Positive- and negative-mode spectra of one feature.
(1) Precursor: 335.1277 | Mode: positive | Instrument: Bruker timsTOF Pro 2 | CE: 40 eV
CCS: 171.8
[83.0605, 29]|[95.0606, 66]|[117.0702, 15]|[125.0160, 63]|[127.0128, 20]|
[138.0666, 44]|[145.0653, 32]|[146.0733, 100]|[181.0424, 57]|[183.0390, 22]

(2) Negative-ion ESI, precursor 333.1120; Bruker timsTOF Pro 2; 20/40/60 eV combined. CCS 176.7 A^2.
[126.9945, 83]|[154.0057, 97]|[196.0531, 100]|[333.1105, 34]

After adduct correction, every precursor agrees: 334.1204 from 335.1277 as [M+H]+; 334.1193 from 333.1120 as [M-H]-.
Question: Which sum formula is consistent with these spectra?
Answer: C16H19ClN4O2
Question: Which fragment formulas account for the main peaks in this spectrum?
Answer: from the [M-H]- precursor, 196.0531 C10H11ClNO-; 154.0057 C7H5ClNO-; 126.9945 C6H4ClO-
Question: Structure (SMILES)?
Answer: Cn1cc(CNC(=O)NC2CCCOc3cc(Cl)ccc32)cn1
